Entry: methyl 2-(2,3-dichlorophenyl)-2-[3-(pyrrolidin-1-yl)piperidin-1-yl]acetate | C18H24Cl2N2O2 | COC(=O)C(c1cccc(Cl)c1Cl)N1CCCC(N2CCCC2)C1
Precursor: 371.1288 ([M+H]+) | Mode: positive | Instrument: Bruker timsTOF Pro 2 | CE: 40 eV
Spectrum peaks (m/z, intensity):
large, >30%: m/z 188.9874 [C8H7Cl2O+]; 300.0557 [C14H16Cl2NO2+]
medium, 5-30%: m/z 82.0651 [C5H8N+]; 83.0730 [C5H9N+]; 216.9825 [C9H7Cl2O2+]; 218.0140 [C9H10Cl2NO+]; 240.0348 [C12H12Cl2N+]; 246.0087 [C10H10Cl2NO2+]
small, <5%: m/z 158.9765 [C7H5Cl2+]; 182.0132; 185.9876 [C8H6Cl2N+]; 272.0607 [C13H16Cl2NO+]
Ion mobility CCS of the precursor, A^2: 177.2
